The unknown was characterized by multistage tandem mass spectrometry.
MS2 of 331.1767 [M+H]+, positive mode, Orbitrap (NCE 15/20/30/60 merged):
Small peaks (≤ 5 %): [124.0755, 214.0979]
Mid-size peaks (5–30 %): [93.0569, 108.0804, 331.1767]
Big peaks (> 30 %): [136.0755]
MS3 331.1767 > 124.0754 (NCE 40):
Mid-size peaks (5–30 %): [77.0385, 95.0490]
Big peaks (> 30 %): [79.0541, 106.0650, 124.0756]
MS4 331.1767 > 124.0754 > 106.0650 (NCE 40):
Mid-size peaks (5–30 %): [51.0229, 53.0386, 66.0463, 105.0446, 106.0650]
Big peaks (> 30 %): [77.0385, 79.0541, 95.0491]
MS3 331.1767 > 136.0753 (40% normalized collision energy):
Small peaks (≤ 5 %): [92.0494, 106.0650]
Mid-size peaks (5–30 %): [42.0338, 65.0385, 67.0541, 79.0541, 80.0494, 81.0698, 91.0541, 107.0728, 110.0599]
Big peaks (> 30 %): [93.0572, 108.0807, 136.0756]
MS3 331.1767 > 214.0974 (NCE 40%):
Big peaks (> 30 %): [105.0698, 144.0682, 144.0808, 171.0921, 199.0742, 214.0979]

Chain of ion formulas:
C17H23N4O3+ -(C10H13N3O2)-> C7H10NO+ -(H2O)-> C7H8N+
C17H23N4O3+ -(C9H13N3O2)-> C8H10NO+
{"formula": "C17H22N4O3", "smiles": "Cc1cc(C)c(CNC(=O)c2n[nH]c3c2CC(C)OC3C)c(=O)[nH]1"}
